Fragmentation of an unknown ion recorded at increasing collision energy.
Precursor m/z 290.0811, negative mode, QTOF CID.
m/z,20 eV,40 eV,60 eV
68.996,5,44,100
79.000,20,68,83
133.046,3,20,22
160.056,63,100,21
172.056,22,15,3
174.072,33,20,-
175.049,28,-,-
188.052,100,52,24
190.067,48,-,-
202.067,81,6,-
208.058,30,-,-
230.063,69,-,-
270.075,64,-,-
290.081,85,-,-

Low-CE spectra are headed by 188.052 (C11H7FNO-); high-CE spectra are headed by 68.996 (CF3-).
1. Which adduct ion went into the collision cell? [M-H]-
2. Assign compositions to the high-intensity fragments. 270.075 C13H11F3NO2-, 230.063 C13H9FNO2-, 202.067 C12H9FNO-, 190.067 C11H9FNO-, 188.052 C11H7FNO-, 174.072 C11H9FN-, 172.056 C11H7FN-, 160.056 C10H7FN-
3. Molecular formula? C13H13F4NO2
4. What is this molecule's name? N-[2-(3-fluorophenyl)cyclopropyl]-2-(2,2,2-trifluoroethoxy)acetamide
5. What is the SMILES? C1C(NC(=O)COCC(F)(F)F)C1c1cccc(F)c1
